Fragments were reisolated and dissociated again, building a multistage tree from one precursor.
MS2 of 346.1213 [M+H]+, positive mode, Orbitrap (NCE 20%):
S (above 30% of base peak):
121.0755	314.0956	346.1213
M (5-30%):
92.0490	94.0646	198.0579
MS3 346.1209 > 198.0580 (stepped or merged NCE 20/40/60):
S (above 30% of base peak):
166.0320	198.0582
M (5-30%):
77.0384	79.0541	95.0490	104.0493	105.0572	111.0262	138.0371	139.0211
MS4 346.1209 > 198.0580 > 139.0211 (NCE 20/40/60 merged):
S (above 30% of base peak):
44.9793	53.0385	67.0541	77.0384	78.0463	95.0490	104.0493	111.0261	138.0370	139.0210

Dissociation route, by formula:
C17H20N3O3S+ -(C8H8N2O)-> C9H12NO2S+ -(C2H5NO)-> C7H7OS+
Which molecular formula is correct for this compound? C17H19N3O3S. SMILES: COC(=O)c1c(NC(=O)CNCc2cccnc2)sc2c1CCC2.
